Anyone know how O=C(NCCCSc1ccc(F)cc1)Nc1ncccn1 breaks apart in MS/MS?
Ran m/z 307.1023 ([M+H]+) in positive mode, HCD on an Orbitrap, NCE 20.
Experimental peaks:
(96.055,1.000) C4H6N3+ | (122.035,0.259) C5H4N3O+ | (169.048,0.227) C9H10FS+ | (179.093,0.088) C8H11N4O+ | (186.075,0.415) C9H13FNS+ | (307.102,0.080) C14H16FN4OS+
